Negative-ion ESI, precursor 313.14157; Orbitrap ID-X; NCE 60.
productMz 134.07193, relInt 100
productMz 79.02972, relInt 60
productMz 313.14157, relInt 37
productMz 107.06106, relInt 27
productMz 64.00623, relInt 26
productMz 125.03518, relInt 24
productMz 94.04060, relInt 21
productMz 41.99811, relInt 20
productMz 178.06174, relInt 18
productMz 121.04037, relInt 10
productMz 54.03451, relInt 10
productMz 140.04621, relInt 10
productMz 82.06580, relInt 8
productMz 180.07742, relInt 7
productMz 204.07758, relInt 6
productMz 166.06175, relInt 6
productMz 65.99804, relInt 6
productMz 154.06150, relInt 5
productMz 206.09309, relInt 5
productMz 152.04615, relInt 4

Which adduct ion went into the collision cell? [M-H]-. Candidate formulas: C11H23FN2O7 (-0.3 ppm), C15H18N6O2 (-0.9 ppm), C12H22ClF3N4 (+1.1 ppm), C12H24F2N2O3S (+4.1 ppm); 18 CHNOPSFCl formulas within 5 ppm. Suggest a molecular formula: C15H18N6O2. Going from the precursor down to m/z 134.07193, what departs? C8H9N3O2. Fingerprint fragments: 41.99811 = cyanate. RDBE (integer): 10. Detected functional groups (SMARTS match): pyrrolidine; pyrimidine. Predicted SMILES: Cn1c(=O)cc(N2CC3CN(c4ccncn4)CC3C2)[nH]c1=O.
